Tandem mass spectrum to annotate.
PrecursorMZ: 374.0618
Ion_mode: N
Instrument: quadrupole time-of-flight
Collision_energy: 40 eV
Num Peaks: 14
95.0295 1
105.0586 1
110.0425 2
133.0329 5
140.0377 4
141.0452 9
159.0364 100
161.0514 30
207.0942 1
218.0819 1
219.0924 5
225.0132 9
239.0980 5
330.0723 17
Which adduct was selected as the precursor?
[M-H]-
Fragmentation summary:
330.0723 C16H13FN3O2S-, 161.0514 C9H6FN2-, 159.0364 C9H4FN2-, 141.0452 C9H5N2-
What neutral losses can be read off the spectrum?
CO2 (carbon dioxide) to 330.0723
Top-ranked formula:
C17H14FN3O4S
Name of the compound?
2-{3-[1-(2-fluorophenyl)-1H-pyrazole-4-sulfonamido]phenyl}acetic acid
Assigned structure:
O=C(O)Cc1cccc(NS(=O)(=O)c2cnn(-c3ccccc3F)c2)c1
